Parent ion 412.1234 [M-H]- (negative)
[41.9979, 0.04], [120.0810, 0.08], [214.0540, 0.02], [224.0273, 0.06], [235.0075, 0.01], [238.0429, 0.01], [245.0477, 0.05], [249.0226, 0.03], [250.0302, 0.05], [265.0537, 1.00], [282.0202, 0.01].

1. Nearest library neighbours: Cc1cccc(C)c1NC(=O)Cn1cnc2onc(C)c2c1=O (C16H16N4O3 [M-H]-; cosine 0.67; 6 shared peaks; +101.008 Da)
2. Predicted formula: C22H21ClFN3O2
3. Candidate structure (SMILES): Cc1ccc(C)c(NC(=O)N2CCc3c(c(=O)c4ccc(Cl)c(F)c4n3C)C2)c1
4. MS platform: Orbitrap ID-X
5. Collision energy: 30% (normalized)
